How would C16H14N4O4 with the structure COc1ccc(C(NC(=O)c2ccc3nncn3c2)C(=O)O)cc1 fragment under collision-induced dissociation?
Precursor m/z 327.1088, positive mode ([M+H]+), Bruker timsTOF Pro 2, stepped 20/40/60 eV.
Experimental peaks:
strong (>30%): 163.0619 [C7H7N4O+] 281.1039 [C15H13N4O2+] 327.1097 [C16H15N4O4+]
medium (5-30%): 109.0653 [C7H9O+] 118.0406 [C6H4N3+] 120.0559 [C6H6N3+] 137.0606 [C8H9O2+] 165.0550 [C9H9O3+]
Collision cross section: 187.1
